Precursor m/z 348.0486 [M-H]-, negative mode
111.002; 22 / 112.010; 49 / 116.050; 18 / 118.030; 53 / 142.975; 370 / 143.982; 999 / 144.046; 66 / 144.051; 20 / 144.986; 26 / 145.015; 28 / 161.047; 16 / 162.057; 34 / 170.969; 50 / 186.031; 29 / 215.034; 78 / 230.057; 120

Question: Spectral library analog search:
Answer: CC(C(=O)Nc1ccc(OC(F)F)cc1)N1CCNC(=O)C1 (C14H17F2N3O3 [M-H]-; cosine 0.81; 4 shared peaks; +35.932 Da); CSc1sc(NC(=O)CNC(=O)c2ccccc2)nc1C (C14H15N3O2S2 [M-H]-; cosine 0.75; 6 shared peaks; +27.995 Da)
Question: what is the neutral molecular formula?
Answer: C15H15N3O3S2
Question: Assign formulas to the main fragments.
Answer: 170.969 C5H3N2OS2-, 162.057 C9H8NO2-, 144.046 C9H6NO-, 143.982 C4H4N2S2-, 142.975 C4H3N2S2-, 118.030 C7H4NO-, 112.010 C4H4N2S-
Question: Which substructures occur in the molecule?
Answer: amide, lactam, thioether, benzene ring, thiazole
Question: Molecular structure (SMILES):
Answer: CSc1sc(NC(=O)c2cccc3c2OC(C)C(=O)N3)nc1C
Question: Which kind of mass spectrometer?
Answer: Bruker timsTOF Pro 2
Question: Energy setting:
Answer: 60 eV
Question: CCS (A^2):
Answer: 184.5
